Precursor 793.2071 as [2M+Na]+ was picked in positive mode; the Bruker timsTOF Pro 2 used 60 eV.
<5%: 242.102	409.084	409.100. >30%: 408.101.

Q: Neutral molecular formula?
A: C19H19N3O4S
